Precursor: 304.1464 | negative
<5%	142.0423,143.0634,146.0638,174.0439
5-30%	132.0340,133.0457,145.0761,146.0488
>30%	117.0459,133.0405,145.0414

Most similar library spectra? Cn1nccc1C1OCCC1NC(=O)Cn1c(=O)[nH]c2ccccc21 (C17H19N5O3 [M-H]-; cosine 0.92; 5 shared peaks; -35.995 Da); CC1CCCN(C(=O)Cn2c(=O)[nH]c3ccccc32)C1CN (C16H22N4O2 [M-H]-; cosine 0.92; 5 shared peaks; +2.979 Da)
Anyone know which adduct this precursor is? [M-H]-
MolecularFormula: C16H20FN3O2
Compound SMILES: CC(C(=O)N1CC(=O)Nc2ccccc21)N1CCC(C)(F)C1
What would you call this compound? 4-[2-(3-fluoro-3-methylpyrrolidin-1-yl)propanoyl]-1,2,3,4-tetrahydroquinoxalin-2-one
Which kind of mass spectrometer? Bruker timsTOF Pro 2
CE: 60 eV
Collision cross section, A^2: 167.7
